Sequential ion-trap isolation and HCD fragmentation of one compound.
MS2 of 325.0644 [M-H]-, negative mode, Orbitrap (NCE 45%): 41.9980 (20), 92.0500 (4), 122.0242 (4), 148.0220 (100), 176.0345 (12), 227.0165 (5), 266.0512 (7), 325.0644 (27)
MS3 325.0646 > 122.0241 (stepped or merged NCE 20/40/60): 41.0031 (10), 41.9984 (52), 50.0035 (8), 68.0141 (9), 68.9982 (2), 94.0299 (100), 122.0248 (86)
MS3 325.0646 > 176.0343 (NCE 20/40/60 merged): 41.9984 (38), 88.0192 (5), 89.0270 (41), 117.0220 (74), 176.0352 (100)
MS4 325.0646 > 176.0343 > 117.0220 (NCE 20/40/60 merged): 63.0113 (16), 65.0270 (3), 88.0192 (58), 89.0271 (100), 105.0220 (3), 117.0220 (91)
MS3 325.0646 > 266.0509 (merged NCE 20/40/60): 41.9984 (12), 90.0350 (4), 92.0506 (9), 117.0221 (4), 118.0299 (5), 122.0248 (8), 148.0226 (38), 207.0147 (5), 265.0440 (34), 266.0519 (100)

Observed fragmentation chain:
C17H13N2O3S- -(C8H7NS)-> C9H6NO3- -(C2H3O2)-> C7H3NO-
C17H13N2O3S- -(C2H3O2)-> C15H10N2OS-
What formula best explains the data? C17H14N2O3S. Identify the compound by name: 4-[[(2-methyl-1,3-benzothiazol-6-yl)-oxomethyl]amino]benzoic acid methyl ester. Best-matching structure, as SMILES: COC(=O)c1ccc(NC(=O)c2ccc3nc(C)sc3c2)cc1.
